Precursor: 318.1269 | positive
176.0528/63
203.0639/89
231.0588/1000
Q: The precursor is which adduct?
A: [M+H]+
Q: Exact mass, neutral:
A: 317.1198
Q: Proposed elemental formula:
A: C16H19N3O2S
Q: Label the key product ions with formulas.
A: 231.0588 C12H11N2OS+; 203.0639 C11H11N2S+
Q: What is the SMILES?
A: C1CCCc2sc3nc(N)c(C(=O)N4CCOCC4)cc3c21
Q: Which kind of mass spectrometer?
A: Orbitrap ID-X
Q: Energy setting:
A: 45% (normalized)
